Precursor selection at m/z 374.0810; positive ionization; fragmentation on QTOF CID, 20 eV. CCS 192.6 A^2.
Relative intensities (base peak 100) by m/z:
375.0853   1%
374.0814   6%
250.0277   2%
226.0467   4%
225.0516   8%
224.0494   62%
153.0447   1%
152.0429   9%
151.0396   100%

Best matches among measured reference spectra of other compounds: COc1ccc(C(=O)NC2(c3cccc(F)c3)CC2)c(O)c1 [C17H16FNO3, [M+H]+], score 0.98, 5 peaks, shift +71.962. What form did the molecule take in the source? [M+H]+. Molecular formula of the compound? C17H15N3O5S. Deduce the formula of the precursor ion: C17H16N3O5S+. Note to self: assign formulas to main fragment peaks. 151.0396 C8H7O3+. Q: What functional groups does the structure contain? amide; phenol; methoxy; benzene ring; furan; thiazole. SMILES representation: n1c(-c2cc(C(N)=O)oc2C)csc1NC(=O)c1ccc(OC)cc1O.
